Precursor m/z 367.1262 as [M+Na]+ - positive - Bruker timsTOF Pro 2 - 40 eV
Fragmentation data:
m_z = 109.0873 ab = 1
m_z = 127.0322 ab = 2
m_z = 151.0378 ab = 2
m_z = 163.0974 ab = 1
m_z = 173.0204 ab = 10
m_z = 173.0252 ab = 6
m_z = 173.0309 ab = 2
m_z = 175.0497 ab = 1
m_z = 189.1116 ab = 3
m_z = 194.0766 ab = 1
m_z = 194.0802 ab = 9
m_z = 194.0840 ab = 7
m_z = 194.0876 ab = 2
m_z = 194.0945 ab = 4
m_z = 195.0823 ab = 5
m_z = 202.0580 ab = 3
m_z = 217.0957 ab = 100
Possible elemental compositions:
C18H20N2O5 (-0.7 ppm), C9H19F3N8OS (+4.4 ppm), C14H21F5N2S (+7.0 ppm), C14H30ClO3PS (+8.1 ppm); 72 CHNOPSFCl formulas within 10 ppm
Which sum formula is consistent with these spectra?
C18H20N2O5
Annotated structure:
C(=O)(NCCOc1cccc(NC(C)=O)c1)c1ccc(OC)cc1O
